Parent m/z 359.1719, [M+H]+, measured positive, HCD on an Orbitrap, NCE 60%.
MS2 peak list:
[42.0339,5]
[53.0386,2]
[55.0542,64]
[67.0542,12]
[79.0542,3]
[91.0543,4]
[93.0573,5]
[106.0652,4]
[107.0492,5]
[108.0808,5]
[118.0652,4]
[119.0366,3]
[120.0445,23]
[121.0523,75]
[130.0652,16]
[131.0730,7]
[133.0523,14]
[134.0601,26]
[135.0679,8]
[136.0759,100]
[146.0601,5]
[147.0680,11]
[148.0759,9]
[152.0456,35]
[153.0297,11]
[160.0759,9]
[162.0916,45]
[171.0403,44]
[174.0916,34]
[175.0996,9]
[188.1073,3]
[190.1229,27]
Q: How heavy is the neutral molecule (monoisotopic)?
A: 358.1641
Q: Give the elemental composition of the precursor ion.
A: C18H23N4O4+
Q: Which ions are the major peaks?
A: 136.0759 C8H10NO+, 121.0523 C7H7NO+, 55.0542 C4H7+
Q: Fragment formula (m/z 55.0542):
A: C4H7+
Q: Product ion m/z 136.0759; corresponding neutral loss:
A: C10H13N3O3
Q: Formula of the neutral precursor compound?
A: C18H22N4O4
Q: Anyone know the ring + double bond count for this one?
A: 10
Q: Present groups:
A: amide; methoxy; aniline nitrogen; benzene ring; piperidine; pyrimidine
Q: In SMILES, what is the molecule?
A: COc1ccccc1N1CCC(NC(=O)c2cn(C)c(=O)[nH]c2=O)CC1
